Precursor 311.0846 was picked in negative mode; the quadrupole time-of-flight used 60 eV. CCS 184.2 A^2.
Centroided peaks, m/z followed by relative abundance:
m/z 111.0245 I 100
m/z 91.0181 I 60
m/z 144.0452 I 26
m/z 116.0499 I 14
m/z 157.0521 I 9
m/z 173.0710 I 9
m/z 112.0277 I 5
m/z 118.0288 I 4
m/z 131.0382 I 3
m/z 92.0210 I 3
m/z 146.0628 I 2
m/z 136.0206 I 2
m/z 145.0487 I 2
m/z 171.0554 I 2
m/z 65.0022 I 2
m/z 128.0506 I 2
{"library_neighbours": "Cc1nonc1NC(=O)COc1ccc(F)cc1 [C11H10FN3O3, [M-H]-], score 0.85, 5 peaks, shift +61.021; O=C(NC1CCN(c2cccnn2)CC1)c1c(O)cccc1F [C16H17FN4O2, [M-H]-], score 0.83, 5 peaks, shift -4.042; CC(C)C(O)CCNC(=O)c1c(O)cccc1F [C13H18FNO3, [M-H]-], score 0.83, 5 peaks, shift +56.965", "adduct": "[M-H]-", "neutral_mass": "312.0910", "formula": "C17H13FN2O3", "precursor_ion": "C17H12FN2O3-", "smiles": "O=C(NCc1cc(=O)[nH]c2ccccc12)c1c(O)cccc1F"}
